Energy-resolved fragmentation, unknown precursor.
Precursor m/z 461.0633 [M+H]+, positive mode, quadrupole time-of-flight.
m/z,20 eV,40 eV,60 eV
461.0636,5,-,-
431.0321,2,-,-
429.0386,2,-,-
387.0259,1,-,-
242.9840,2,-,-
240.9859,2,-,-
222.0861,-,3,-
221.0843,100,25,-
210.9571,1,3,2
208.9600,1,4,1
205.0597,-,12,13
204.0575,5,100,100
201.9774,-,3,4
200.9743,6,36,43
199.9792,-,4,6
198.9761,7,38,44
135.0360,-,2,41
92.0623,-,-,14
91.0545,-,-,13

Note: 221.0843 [C10H10FN4O+] is the top peak at low CE, replaced by 204.0575 [C10H7FN3O+] once the energy is high.
FORMULA: C20H18BrFN4O3
NAME: methyl 3-(4-bromophenyl)-3-{[1-(4-fluorophenyl)-5-methyl-1H-1,2,4-triazol-3-yl]formamido}propanoate
SMILES: COC(=O)CC(NC(=O)c1nc(C)n(-c2ccc(F)cc2)n1)c1ccc(Br)cc1
